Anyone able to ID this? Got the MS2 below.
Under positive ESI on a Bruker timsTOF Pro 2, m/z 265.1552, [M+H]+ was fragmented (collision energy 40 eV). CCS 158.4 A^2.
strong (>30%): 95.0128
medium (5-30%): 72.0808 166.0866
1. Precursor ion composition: C14H21N2O3+
2. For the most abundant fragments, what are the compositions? 166.0866 C9H12NO2+, 95.0128 C5H3O2+, 72.0808 C4H10N+
3. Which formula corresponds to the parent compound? C14H20N2O3
4. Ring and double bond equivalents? 6
5. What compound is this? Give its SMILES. CC(C)C(NC(=O)c1ccco1)C(=O)N1CCCC1
